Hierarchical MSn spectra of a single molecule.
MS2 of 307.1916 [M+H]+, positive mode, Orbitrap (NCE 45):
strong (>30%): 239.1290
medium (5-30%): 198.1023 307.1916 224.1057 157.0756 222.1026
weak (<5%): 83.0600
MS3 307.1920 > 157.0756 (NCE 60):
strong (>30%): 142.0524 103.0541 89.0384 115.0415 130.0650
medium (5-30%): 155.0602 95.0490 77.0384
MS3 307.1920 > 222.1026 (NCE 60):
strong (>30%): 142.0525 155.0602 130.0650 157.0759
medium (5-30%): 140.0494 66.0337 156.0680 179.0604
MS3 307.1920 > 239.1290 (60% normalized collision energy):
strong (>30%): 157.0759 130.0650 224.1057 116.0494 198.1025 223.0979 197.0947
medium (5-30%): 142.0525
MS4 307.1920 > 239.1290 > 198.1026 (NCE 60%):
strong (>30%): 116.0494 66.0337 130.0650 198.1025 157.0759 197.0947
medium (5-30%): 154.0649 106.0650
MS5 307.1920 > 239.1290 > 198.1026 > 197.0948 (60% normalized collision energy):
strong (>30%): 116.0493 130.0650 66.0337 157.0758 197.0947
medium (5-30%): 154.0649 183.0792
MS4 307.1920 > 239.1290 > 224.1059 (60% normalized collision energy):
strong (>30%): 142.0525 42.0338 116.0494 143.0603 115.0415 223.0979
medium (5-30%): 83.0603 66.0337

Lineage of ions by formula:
C19H23N4+ -(C5H11N)-> C14H12N3+
C19H23N4+ -(C5H8)-> C14H15N4+ -(C2H3N)-> C12H12N3+ -(H)-> C12H11N3+
C19H23N4+ -(C5H8)-> C14H15N4+ -(CH3)-> C13H12N4+
Q: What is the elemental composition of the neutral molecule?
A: C19H22N4
Q: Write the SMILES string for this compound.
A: Cc1cc(NC2CCCC2)n2nc(C)c(-c3ccccc3)c2n1
